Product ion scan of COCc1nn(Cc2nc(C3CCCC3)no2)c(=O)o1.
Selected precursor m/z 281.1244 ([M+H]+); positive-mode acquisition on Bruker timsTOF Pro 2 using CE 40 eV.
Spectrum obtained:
Product m/z  relative abundance  Annotation
67.043  10
67.056  19  C5H7+
79.054  12
81.046  10  C4H5N2+
83.061  34  C4H7N2+
92.050  12
93.045  13  C5H5N2+
94.066  64
95.061  27  C5H7N2+
99.055  100  C4H7N2O+
109.040  96  C5H5N2O+
109.078  17  C6H9N2+
111.093  44  C6H11N2+
121.063  10
121.077  14  C7H9N2+
136.049  9
137.071  52  C7H9N2O+
138.105  10
143.047  12  C5H7N2O3+
160.051  17
Ion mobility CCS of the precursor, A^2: 164.8
